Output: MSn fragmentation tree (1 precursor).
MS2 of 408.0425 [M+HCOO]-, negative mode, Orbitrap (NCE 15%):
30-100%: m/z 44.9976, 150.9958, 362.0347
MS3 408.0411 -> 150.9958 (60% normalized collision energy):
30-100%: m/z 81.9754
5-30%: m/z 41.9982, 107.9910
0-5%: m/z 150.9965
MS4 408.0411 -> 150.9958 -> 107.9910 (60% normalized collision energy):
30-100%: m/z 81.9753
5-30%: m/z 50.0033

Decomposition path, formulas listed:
C17H15ClN3O5S- -(C9H11N3O4S)-> C8H4ClO-
MolecularFormula:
C16H14ClN3O3S
Write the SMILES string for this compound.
C(=O)(NCCn1cnc2ccsc2c1=O)c1ccc(Cl)cc1OC
